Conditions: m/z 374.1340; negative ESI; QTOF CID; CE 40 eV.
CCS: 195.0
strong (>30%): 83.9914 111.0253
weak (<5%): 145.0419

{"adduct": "[M-H]-", "candidate_formulas": "C19H22FN3O2S (-1.1 ppm), C14H25F3NO5P (-2.6 ppm), C12H22FN9S2 (-2.9 ppm); 96 CHNOPSFCl formulas within 10 ppm", "formula": "C19H22FN3O2S", "fragments": "111.0253 C6H4FO-, 83.9914 C3H2NS-", "smiles": "O=C(NC(c1nccs1)C1CC1)N1CCC(Oc2ccc(F)cc2)CC1"}
